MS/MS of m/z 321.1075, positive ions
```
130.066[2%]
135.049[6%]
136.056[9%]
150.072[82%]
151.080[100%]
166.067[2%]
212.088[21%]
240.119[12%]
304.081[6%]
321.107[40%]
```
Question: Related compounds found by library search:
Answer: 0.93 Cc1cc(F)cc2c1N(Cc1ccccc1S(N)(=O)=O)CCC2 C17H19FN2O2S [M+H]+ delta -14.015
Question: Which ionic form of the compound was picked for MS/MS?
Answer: [M+H]+
Question: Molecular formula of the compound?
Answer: C16H17FN2O2S
Question: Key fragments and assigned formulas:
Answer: 304.081 C16H15FNO2S+, 240.119 C16H15FN+, 212.088 C14H11FN+, 150.072 C9H9FN+, 136.056 C8H7FN+
Question: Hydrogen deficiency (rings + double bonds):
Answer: 9
Question: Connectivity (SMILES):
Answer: NS(=O)(=O)c1ccccc1CN1CCCc2cc(F)ccc21
Question: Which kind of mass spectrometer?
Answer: Bruker timsTOF Pro 2
Question: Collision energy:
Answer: 20/40/60 eV combined
Question: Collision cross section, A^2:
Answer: 164.8
